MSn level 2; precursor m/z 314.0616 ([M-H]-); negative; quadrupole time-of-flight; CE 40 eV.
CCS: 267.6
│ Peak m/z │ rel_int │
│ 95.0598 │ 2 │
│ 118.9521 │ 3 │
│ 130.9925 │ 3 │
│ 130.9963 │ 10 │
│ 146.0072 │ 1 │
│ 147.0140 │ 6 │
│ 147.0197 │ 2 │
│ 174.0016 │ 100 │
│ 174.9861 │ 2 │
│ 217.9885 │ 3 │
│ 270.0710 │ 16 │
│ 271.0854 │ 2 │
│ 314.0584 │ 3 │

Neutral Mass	315.0678
Formula	C15H13N3O3S
Smiles	Cc1cc(C(=O)Nc2ccc3sc(C(=O)O)cc3c2)n(C)n1
